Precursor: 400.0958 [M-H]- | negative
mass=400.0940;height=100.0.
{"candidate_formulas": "C21H20ClNO5 (+0.2 ppm), C13H21ClF5NO5 (+0.6 ppm), C18H25FNO2PS2 (-4.4 ppm); 91 CHNOPSFCl formulas within 5 ppm", "formula": "C21H20ClNO5", "precursor_ion": "C21H19ClNO5-", "instrument": "Orbitrap ID-X", "collision_energy": "20% (normalized)"}
